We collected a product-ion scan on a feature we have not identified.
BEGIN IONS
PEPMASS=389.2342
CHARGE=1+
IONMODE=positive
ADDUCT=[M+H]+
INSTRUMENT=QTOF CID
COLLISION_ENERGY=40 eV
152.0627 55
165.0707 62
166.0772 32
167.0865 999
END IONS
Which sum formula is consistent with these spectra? C24H28N4O
Identity: 1-[(5-cyclobutyl-1,3,4-oxadiazol-2-yl)methyl]-4-(diphenylmethyl)piperazine
Best-matching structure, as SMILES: c1ccc(C(c2ccccc2)N2CCN(Cc3nnc(C4CCC4)o3)CC2)cc1
